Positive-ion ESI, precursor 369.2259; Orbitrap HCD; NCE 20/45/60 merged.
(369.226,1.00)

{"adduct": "[M+Na]+", "candidate_formulas": "C19H30N4O2 (-0.6 ppm), C14H31ClN8 (+1.9 ppm), C14H30F4N4O (+3.2 ppm); 9 CHNOPSFCl formulas within 5 ppm", "formula": "C19H30N4O2", "precursor_ion": "C19H30N4NaO2+"}
